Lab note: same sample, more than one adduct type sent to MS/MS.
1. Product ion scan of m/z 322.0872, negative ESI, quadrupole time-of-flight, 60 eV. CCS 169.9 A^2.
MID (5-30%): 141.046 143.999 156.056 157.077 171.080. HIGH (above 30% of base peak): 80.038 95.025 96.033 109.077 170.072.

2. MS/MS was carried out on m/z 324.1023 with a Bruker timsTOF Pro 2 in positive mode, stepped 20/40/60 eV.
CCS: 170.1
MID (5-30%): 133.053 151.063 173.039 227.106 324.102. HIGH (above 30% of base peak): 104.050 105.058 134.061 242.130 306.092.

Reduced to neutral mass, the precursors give 323.0945 from 322.0872 as [M-H]-; 323.0950 from 324.1023 as [M+H]+.
Formula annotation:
C14H17N3O4S
Which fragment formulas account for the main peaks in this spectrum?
from the [M+H]+ precursor, 306.092 C14H16N3O3S+; 151.063 C8H9NO2+; 134.061 C8H8NO+; 105.058 C7H7N+; 104.050 C7H6N+
Assigned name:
2-(N-methyl-1-ethyl-2-methyl-1H-imidazole-4-sulfonamido)benzoic acid
Elucidated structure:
CCn1cc(S(=O)(=O)N(C)c2ccccc2C(=O)O)nc1C
